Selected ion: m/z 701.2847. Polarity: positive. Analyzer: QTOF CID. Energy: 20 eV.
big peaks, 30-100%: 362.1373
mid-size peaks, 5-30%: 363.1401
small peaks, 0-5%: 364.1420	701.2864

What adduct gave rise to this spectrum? [2M+Na]+. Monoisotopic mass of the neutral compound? 339.1471. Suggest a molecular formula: C20H21NO4. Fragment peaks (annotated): 362.1373 C20H21NNaO4+.
